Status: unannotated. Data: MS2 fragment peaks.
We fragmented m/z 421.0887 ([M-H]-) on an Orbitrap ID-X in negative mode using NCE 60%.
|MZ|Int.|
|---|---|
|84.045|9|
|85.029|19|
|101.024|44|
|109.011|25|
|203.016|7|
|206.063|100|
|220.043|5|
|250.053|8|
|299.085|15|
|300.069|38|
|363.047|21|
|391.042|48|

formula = C19H22N2O5S2
name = 5-CYCLOPROPANECARBONYL-N-(3,4-DIMETHOXYPHENYL)-4H,5H,6H,7H-THIENO[3,2-C]PYRIDINE-2-SULFONAMIDE
smiles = N(c1ccc(OC)c(OC)c1)S(=O)(=O)c1cc2c(s1)CCN(C(=O)C1CC1)C2
